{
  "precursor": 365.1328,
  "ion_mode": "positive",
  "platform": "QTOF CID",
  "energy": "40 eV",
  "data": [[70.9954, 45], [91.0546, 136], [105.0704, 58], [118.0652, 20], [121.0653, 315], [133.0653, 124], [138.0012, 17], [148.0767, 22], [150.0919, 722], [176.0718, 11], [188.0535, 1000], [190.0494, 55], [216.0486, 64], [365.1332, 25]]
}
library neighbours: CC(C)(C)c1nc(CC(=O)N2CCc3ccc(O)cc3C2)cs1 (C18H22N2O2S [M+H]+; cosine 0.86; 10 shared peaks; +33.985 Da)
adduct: [M+H]+
candidate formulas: C10H25FN4O5S2 (+1.3 ppm), C21H20N2O2S (+2.7 ppm), C15H22F2N2O4S (-3.6 ppm), C18H24N2O2S2 (-6.6 ppm); 111 CHNOPSFCl formulas within 10 ppm
formula: C21H20N2O2S
fragments: 188.0535 C11H10NS+, 150.0919 C9H12NO+, 133.0653 C9H9O+, 121.0653 C8H9O+, 91.0546 C7H7+
diagnostic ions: 91.0546 = benzyl/tropylium
smiles: O=C(Cc1csc(Cc2ccccc2)n1)N1CCc2ccc(O)cc2C1
name: 2-(2-benzyl-1,3-thiazol-4-yl)-1-(7-hydroxy-1,2,3,4-tetrahydroisoquinolin-2-yl)ethan-1-one
